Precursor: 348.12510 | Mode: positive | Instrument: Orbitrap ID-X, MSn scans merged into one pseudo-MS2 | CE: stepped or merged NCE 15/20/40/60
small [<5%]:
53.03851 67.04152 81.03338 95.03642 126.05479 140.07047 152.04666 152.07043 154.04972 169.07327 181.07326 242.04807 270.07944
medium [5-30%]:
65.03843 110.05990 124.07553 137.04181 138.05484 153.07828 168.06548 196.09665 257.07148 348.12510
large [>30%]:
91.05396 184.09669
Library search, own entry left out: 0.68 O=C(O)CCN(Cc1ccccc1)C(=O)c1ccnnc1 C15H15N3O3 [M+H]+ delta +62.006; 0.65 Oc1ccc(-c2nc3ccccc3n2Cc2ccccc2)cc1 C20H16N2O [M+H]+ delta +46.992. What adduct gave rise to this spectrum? [M+H]+. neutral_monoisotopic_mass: 347.1191. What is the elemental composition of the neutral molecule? C18H21NO4S. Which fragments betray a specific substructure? 91.05396 = benzyl/tropylium. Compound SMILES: COc1cc(NC(=O)CSCc2ccccc2)cc(OC)c1OC.
